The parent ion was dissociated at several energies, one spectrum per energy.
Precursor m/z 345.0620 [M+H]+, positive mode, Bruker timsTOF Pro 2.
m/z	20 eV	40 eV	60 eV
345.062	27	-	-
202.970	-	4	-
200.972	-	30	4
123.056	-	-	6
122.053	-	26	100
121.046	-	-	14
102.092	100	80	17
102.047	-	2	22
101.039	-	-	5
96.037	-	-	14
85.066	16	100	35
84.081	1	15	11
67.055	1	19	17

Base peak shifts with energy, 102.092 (C5H12NO+) first, then 122.053 (C8H7F+) at the top of the ramp.
Molecular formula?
C14H18BrFN2O2
Output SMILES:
O=C(NCCc1cc(Br)ccc1F)NC1CCCOC1
Q: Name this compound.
3-[2-(5-bromo-2-fluorophenyl)ethyl]-1-(oxan-3-yl)urea
